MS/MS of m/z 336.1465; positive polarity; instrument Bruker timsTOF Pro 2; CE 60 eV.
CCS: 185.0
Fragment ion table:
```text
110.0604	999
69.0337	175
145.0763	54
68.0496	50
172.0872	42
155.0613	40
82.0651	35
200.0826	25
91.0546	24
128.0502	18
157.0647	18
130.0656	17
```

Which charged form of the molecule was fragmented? [M+H]+. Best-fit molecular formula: C18H17N5O2. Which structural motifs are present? benzene ring, pyrazole, pyrimidine. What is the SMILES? Cc1ccccc1-n1ncc2c(=O)n(Cc3nc(C)c(C)o3)cnc21. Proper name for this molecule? 5-[(4,5-dimethyl-1,3-oxazol-2-yl)methyl]-1-(2-methylphenyl)-1H,4H,5H-pyrazolo[3,4-d]pyrimidin-4-one.
